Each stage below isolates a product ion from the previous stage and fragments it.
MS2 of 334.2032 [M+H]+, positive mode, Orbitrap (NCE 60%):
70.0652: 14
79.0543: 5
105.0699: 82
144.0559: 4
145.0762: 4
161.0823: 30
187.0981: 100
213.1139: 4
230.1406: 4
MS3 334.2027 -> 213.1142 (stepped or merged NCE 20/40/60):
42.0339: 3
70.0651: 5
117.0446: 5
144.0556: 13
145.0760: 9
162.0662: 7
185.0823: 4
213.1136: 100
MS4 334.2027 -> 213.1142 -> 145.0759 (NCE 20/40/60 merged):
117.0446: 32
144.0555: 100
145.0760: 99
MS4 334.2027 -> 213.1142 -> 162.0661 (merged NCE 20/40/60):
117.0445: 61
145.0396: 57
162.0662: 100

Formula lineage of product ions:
C20H24N5+ -(C8H11N)-> C12H13N4+
1. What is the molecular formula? C20H23N5
2. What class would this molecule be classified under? Diazinanes / Piperazines
3. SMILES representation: c1ccccc1C(C)Nc1nc(N2CCNCC2)nc2ccccc12
4. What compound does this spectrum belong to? N-[(1S)-1-phenylethyl]-2-piperazin-1-ylquinazolin-4-amine
